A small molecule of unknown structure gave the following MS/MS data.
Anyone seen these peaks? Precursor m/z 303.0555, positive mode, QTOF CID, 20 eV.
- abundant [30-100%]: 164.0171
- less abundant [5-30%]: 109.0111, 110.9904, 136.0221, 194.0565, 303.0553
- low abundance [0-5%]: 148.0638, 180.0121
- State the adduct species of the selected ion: [M+H]+
- Which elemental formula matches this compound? C13H10N4O3S
- Predicted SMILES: O=[N+]([O-])c1cccnc1NCc1coc(-c2cccs2)n1
